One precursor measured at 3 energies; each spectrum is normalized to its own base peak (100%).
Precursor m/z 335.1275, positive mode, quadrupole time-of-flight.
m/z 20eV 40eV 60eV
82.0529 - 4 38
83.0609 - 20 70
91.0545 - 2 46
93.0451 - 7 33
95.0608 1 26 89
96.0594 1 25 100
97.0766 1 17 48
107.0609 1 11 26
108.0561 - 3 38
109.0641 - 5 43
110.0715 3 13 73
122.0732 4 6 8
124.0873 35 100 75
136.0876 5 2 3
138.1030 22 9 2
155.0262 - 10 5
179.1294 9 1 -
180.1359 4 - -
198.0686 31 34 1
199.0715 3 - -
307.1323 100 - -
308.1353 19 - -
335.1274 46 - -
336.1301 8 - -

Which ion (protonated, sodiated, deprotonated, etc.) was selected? [M+H]+. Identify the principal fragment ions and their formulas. 307.1323 C15H20ClN4O+, 198.0686 C10H13ClNO+, 138.1030 C7H12N3+, 124.0873 C6H10N3+, 110.0715 C5H8N3+, 109.0641 C7H9O+, 108.0561 C5H6N3+, 107.0609 C6H7N2+. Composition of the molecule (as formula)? C16H19ClN4O2. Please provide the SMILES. Cn1cc(N2CCN(CCOc3ccc(Cl)cc3)CC2=O)cn1.
